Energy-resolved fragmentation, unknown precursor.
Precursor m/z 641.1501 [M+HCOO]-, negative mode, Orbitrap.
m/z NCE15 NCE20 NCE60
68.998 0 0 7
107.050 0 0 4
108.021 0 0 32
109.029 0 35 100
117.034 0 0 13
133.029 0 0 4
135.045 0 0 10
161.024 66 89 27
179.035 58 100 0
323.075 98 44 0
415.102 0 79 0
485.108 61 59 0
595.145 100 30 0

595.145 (C30H27O13-) dominates at low energy and 109.029 (C6H5O2-) at high energy.
Assign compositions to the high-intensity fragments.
595.145 C30H27O13-, 485.108 C24H21O11-, 415.102 C21H19O9-, 323.075 C15H15O8-, 179.035 C9H7O4-, 161.024 C9H5O3-, 135.045 C8H7O2-, 117.034 C8H5O-
Predicted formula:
C30H28O13
Elucidated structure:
C(=O)(C=CC1(O)C=CC(=O)C=C1)OC1C(O)C(COC(=O)C=CC2(O)C=CC(=O)C=C2)OC(Oc2ccc(O)cc2)C1O
